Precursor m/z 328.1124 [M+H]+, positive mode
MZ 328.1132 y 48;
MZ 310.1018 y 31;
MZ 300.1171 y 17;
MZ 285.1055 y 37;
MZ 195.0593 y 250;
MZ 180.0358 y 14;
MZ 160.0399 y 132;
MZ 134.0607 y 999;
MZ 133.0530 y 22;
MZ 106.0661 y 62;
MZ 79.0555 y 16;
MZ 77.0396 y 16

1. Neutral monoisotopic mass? 327.1041
2. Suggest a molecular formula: C17H17N3O2S
3. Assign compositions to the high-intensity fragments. 310.1018 C17H16N3OS+, 195.0593 C9H11N2OS+, 160.0399 C9H6NO2+, 134.0607 C8H8NO+, 106.0661 C7H8N+
4. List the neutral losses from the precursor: H2O (water) to 310.1018
5. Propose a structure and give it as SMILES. C1CC(C)(C)c2nc(NC(=O)c3cc4nc(C)ccc4o3)sc21
6. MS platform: Bruker timsTOF Pro 2
7. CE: 40 eV
8. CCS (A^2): 185.8
